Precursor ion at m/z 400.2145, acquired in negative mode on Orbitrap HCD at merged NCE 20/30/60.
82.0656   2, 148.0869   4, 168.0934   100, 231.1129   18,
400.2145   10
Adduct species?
[M-H]-
Candidate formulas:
C24H27N5O (+0.5 ppm), C20H32FNO6 (+1.0 ppm), C21H28FN5O2 (-2.3 ppm); 32 CHNOPSFCl formulas within 5 ppm
Identify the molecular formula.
C21H28FN5O2
Can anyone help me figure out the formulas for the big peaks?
231.1129 C13H15N2O2-
What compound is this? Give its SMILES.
COc1cccc(NC(=O)N2CCCC(N(C)c3ncnc(C(C)C)c3F)C2)c1
